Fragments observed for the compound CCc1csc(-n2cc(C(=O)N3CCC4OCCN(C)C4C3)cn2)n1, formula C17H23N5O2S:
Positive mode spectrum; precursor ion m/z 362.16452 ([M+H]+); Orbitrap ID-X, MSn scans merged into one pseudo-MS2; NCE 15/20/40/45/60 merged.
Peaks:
44.97937 <9>, 53.03858 <3>, 58.06509 <3>, 70.99493 <7>, 72.00276 <5>, 82.99496 <9>, 84.00279 <5>, 85.01061 <16>, 86.01843 <4>, 93.00831 <3>, 97.01061 <7>, 124.02149 <5>, 140.10689 <6>, 151.03238 <23>, 154.04324 <8>, 164.00390 <6>, 179.02736 <100>, 206.03836 <80>, 287.09637 <3>, 362.16392 <56>
